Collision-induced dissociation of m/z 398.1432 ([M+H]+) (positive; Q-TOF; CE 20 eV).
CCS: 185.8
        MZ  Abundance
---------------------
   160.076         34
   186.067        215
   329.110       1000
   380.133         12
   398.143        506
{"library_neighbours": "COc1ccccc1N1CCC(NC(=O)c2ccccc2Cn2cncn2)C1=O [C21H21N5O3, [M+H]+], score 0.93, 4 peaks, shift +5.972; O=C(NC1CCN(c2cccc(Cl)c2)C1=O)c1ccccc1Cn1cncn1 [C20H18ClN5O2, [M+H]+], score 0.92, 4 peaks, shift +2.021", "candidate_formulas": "C20H17F2N5O2 (+2.2 ppm), C10H23F3N5O6P (+5.3 ppm), C17H21F2N5O2S (-6.2 ppm), C15H26ClFN3O4P (+6.5 ppm), C19H25ClFN3OS (-8.0 ppm); 131 CHNOPSFCl formulas within 10 ppm", "formula": "C20H17F2N5O2", "fragments": "329.110 C18H15F2N2O2+; 160.076 C10H10NO+", "smiles": "O=C(NC1CCN(c2c(F)cccc2F)C1=O)c1ccccc1Cn1cncn1"}
